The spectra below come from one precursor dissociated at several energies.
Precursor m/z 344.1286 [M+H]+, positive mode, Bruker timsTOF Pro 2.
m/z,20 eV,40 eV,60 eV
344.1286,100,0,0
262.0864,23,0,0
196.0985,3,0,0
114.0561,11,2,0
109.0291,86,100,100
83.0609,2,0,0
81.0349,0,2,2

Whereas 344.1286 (C14H22N3O5S+) is the most intense fragment under gentle conditions, 109.0291 (C6H5O2+) prevails under harsh ones.
Q: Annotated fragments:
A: 262.0864 C9H16N3O4S+, 109.0291 C6H5O2+
Q: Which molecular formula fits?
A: C14H21N3O5S
Q: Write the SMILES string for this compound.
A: Cc1ccoc1C(=O)N1CCN(S(=O)(=O)N2CCOCC2)CC1
